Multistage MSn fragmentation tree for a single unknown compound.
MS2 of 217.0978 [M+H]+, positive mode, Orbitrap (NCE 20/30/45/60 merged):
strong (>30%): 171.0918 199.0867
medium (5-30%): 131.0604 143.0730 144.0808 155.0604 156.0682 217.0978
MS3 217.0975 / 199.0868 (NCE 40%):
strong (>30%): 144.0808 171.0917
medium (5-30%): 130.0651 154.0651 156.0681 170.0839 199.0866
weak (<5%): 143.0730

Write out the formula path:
C12H13N2O2+, minus H2O gives C12H11N2O+
{"formula": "C12H12N2O2", "smiles": "Cn1nc(C2CC2C(=O)O)c2ccccc21"}
